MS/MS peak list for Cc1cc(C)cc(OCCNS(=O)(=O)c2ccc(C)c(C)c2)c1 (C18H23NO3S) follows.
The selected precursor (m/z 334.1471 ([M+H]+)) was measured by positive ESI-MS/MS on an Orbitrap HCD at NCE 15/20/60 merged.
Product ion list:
peak_mz = [334.146, 212.074, 169.032, 123.080, 121.064, 105.069, 103.054, 95.085, 95.049, 79.054, 44.049]
intensity = [0.08, 1.00, 0.24, 0.30, 0.03, 0.64, 0.07, 0.03, 0.04, 0.14, 0.12]
